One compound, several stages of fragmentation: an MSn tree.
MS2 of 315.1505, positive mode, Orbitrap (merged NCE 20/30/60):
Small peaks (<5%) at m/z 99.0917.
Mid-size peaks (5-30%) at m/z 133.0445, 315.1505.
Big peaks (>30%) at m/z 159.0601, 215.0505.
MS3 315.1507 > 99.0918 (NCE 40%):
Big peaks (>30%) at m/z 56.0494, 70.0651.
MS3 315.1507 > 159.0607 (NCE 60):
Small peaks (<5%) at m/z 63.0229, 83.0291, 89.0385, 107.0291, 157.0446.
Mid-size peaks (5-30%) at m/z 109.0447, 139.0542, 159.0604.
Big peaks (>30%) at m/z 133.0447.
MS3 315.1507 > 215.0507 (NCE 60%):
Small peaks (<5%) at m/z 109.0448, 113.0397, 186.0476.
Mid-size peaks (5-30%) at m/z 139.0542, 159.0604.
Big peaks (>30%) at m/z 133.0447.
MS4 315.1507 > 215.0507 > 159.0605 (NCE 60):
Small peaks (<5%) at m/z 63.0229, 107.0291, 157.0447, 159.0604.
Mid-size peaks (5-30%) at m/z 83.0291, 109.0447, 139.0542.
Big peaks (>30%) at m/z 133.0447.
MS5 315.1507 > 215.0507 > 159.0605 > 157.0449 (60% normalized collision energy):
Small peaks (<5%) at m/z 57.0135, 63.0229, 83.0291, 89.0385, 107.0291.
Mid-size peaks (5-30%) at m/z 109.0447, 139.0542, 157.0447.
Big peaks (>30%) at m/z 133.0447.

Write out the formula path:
C18H20FN2O2+ -(C13H9FO2)-> C5H11N2+
C18H20FN2O2+ -(C7H12N2O2)-> C11H8F+
C18H20FN2O2+ -(C5H12N2)-> C13H8FO2+ -(C2O2)-> C11H8F+ -(H2)-> C11H6F+
Adduct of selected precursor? [M+H]+
Write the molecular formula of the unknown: C18H19FN2O2
Any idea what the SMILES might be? O=C(c1ccc(Oc2ccc(F)cc2)cc1)N1CCCNCC1
